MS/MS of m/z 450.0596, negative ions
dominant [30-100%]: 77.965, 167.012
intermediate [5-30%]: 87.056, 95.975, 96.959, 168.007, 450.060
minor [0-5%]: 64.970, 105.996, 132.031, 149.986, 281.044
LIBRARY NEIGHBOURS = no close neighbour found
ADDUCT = [M-H]-
NEUTRAL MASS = 451.0677
CANDIDATE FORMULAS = C14H17Cl2F2N9S (-0.9 ppm), C13H18ClN7O7S (-1.8 ppm), C16H18N7O3PS2 (+4.1 ppm); 166 CHNOPSFCl formulas within 5 ppm
FORMULA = C13H18ClN7O7S
FRAGMENTS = 96.959 HO4S-; 95.975 H2NO3S-; 87.056 C3H7N2O-; 77.965 NO2S-
CLASS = Nucleosides, nucleotides, and analogues > Purine nucleosides
SMILES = CC(N)C(=O)NS(=O)(=O)OCC1OC(n2cnc3c(N)nc(Cl)nc32)C(O)C1O
NAME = Ascamycin
INSTRUMENT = Orbitrap ID-X
COLLISION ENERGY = stepped or merged NCE 20/45/60
